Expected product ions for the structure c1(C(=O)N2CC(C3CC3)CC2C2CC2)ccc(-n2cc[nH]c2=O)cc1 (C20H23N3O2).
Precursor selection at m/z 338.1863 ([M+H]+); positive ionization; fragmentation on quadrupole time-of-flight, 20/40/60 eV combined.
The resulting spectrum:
ABUNDANT (30-100%): m/z 187.051 [C10H7N2O2+], 338.187 [C20H24N3O2+]
LESS ABUNDANT (5-30%): m/z 104.050 [C7H6N+], 116.050 [C8H6N+], 117.057 [C8H7N+], 131.061 [C8H7N2+], 159.056 [C9H7N2O+]
LOW ABUNDANCE (0-5%): m/z 89.039 [C7H5+]
Collision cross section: 187.9
